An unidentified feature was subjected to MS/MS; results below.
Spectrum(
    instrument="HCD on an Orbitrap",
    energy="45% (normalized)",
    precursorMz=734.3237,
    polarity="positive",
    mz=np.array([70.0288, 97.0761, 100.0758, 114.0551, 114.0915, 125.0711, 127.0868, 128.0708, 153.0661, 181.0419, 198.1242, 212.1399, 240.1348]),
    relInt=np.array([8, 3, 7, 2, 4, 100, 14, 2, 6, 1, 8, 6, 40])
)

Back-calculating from [M+H]+, 734.3237 - 1.0073 yields a neutral mass of 733.3164 Da.
Taking C40H49Cl2N5O4 from the 490 candidates at 5 ppm (+0.4 ppm error, RDBE 18).
The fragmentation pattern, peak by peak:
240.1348 C11H18N3O3+, loss of C29H32Cl2N2O
212.1399 C10H18N3O2+, loss of C30H32Cl2N2O2
198.1242 C9H16N3O2+, loss of C31H34Cl2N2O2
153.0661 C7H9N2O2+, loss of C33H41Cl2N3O2
127.0868 C6H11N2O+, loss of C34H39Cl2N3O3
125.0711 C6H9N2O+, loss of C34H41Cl2N3O3
114.0915 C6H12NO+, loss of C34H38Cl2N4O3
100.0758 C5H10NO+, loss of C35H40Cl2N4O3; methylene-morpholinium
70.0288 C3H4NO+, loss of C37H46Cl2N4O3
Suggested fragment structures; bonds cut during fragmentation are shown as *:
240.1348 *C(=O)N1CCN(CC(=O)N2CCOCC2)CC1
212.1399 *N1CCN(CC(=O)N2CCOCC2)CC1
153.0661 *C(=O)CN1CCN(C(*)=O)CC1
Chemical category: Stilbenes
The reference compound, CCOc1cc(C(C)(C)C)ccc1C1=NC(C)(c2ccc(Cl)cc2)C(C)(c2ccc(Cl)cc2)N1C(=O)N1CCN(CC(=O)N2CCOCC2)CC1, has the formula C40H49Cl2N5O4.
